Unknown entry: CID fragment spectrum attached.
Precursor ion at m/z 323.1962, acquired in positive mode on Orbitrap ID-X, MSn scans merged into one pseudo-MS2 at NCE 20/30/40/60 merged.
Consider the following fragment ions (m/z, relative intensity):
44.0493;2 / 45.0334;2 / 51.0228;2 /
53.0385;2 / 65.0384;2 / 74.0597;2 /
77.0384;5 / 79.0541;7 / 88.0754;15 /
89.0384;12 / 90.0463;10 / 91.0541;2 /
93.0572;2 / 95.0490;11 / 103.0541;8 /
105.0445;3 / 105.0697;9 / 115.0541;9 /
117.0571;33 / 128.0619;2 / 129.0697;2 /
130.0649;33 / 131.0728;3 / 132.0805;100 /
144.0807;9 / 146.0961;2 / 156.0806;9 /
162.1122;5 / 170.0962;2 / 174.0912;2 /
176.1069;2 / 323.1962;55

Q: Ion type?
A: [M+H]+
Q: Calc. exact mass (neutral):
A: 322.1893
Q: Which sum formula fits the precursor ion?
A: C17H27N2O4+
Q: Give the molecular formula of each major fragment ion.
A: 162.1122 C7H16NO3+, 156.0806 C11H10N+, 144.0807 C10H10N+, 132.0805 C9H10N+, 130.0649 C9H8N+, 117.0571 C8H7N+, 115.0541 C9H7+, 88.0754 C4H10NO+
Q: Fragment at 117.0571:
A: C8H7N+
Q: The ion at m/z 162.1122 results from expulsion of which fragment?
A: C10H11NO
Q: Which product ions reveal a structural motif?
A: 77.0384 = phenyl
Q: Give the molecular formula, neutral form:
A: C17H26N2O4
Q: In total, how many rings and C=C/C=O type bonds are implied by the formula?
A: 6
Q: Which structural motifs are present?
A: alcohol; methoxy; tertiary amine; benzene ring; indole
Q: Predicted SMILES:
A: COCC(O)CN(CCO)CC(O)Cn1ccc2ccccc21
Q: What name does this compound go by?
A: 1-[(2-HYDROXY-3-METHOXYPROPYL)(2-HYDROXYETHYL)AMINO]-3-(1H-INDOL-1-YL)PROPAN-2-OL
